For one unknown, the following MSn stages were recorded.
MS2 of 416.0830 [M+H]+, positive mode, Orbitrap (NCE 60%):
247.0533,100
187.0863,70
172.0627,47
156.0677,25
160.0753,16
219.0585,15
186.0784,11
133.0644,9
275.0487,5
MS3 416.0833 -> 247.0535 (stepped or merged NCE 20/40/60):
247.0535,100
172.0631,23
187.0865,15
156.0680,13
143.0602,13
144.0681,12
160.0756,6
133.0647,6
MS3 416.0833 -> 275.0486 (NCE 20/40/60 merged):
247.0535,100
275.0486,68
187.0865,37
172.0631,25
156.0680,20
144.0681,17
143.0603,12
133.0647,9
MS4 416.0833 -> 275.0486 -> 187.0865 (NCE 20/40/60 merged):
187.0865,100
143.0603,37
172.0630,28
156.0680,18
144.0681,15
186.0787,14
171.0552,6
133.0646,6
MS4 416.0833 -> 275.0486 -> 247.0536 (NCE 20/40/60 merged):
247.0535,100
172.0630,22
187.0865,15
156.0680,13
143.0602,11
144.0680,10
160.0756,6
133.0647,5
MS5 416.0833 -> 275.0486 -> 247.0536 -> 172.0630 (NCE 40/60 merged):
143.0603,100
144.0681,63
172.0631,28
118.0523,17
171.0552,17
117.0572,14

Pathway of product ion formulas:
C20H19ClN3O3S+ -(C8H8ClNO)-> C12H11N2O2S+
C20H19ClN3O3S+ -(C7H8ClN)-> C13H11N2O3S+ -(CO)-> C12H11N2O2S+ -(C2H3OS)-> C10H8N2O+
1. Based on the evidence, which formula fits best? C20H18ClN3O3S
2. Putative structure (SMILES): c1ccc(Cl)c(CNC(=O)CSc2nccn(-c3ccc(OC)cc3)c2=O)c1
